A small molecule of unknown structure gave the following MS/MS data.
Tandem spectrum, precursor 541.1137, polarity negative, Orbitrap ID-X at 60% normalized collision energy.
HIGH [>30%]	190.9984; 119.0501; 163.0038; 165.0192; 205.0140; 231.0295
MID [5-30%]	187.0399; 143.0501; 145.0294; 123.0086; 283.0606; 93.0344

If [M-H]- is correct, the neutral compound is 541.1137 + 1.0073 = 542.1210 Da.
Accurate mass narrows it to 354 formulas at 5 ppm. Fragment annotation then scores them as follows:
C20H20F2N6O10 +0.1 ppm, 100%
C28H24F2O7S -0.2 ppm, 100%
C22H23F5O10 -0.3 ppm, 100%
C30H22O10 -0.6 ppm, 100%
Candidate C30H22O10 preferred (-0.6 ppm, RDBE 20); candidates such as C22H23F5O10 achieve the same coverage only with more heteroatom kinds.
Diagnostic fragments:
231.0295 C12H7O5-, loss of C18H14O5
187.0399 C11H7O3-, loss of C19H14O7
165.0192 C8H5O4-, loss of C22H16O6
163.0038 C8H3O4-, loss of C22H18O6
145.0294 C9H5O2-, loss of C21H16O8
123.0086 C6H3O3-, loss of C24H18O7
119.0501 C8H7O-, loss of C22H14O9
Identified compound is Rhusflavone; C30H22O10; O=C1CC(c2ccc(O)cc2)Oc2cc(O)c(-c3c(O)cc(O)c4c3OC(c3ccc(O)cc3)CC4=O)c(O)c21
Origin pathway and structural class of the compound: Shikimates and Phenylpropanoids; Flavonoids; Flavanones
Biological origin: Toxicodendron succedaneum, Toxicodendron sylvestre
